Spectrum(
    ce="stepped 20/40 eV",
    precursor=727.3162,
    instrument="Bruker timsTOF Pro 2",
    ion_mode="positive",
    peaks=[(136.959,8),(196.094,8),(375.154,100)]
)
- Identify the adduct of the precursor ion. [2M+Na]+
- Neutral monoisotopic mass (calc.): 352.1648
- Proposed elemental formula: C18H20N6O2
